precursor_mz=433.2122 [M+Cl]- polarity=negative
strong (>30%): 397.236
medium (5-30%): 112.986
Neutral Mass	398.2430
Formula	C21H30N6O2
Fragments	397.236 C21H29N6O2-
Groups	amide; piperazine; pyrazole; pyrimidine
Smiles	n1c(N2CCN(C(=O)c3n[nH]c4c3CC(C)OC4C)CC2)cc(C)nc1C(C)C
Instrument	Orbitrap ID-X
Collision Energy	NCE 20
